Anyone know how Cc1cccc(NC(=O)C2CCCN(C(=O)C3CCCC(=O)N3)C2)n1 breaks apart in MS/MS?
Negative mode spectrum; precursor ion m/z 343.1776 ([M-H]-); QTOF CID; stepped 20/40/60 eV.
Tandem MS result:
large (above 30% of base peak): 343.1772 [C18H23N4O3-] 107.0607 [C6H7N2-] 189.1040 [C11H13N2O-]. medium (5-30%): 191.1188 [C11H15N2O-] 218.1307 [C12H16N3O-] 141.0668 [C6H9N2O2-] 235.1092 [C12H15N2O3-] 110.0599 [C6H8NO-] 201.1026 [C12H13N2O-]. small (below 5%): 91.0286 [C5H3N2-] 217.0985 [C12H13N2O2-] 140.0707 [C7H10NO2-] 124.0396 [C6H6NO2-] 123.0557 [C6H7N2O-].
Ion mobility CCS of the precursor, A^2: 196.7
